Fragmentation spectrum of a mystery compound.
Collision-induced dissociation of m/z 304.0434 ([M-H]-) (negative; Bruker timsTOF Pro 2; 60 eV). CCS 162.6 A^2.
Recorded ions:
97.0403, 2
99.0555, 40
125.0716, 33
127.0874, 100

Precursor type [M-H]-; M(neutral) = 304.0434 + 1.0073 = 305.0507 Da.
Of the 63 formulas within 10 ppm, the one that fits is C10H15N3O4S2 (+0.9 ppm, RDBE 5).
Peak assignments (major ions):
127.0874 C6H11N2O-, loss of C4H3NO3S2
125.0716 C6H9N2O-, loss of C4H5NO3S2
99.0555 C4H7N2O-, loss of C6H7NO3S2
What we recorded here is N-methyl-1-[(4-methyl-2-oxo-2,3-dihydro-1,3-thiazol-5-yl)sulfonyl]pyrrolidine-2-carboxamide, with formula C10H15N3O4S2 and SMILES C(=O)(NC)C1CCCN1S(=O)(=O)c1sc(=O)[nH]c1C.
